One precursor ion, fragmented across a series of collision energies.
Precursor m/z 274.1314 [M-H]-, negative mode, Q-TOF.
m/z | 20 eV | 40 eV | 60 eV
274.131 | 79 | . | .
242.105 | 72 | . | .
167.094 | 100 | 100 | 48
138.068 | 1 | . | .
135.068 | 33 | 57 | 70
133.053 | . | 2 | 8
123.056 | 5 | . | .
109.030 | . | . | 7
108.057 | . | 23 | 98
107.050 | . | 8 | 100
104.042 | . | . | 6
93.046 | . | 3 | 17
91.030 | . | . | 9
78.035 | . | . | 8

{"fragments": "242.105 C12H12N5O-, 167.094 C7H11N4O-, 135.068 C6H7N4-, 108.057 C5H6N3-, 93.046 C5H5N2-", "formula": "C13H17N5O2", "smiles": "COC1CN(C(=O)c2[nH]ccc2C)CC1c1c[nH]nn1"}
